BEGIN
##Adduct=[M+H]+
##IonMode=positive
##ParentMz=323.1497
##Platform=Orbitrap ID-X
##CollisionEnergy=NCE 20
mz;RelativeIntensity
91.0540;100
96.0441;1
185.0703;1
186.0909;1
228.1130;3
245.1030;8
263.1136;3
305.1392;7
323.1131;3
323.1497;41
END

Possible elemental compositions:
C18H18N4O2 (-1.7 ppm), C9H20FN8O2P (-2.1 ppm), C11H23F4N2O2P (-2.8 ppm), C11H15FN10O (+3.1 ppm); 20 CHNOPSFCl formulas within 5 ppm
What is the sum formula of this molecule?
C18H18N4O2
Major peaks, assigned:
305.1392 C18H17N4O+; 245.1030 C12H13N4O2+; 91.0540 C7H7+
Characteristic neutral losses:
H2O (water) to 305.1392, C6H6 (benzene) to 245.1030
Which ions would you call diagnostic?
91.0540 = benzyl/tropylium
Ring/double-bond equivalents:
12
Structural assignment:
O=C1CC(Cn2ccn3nccc3c2=O)CN1Cc1ccccc1
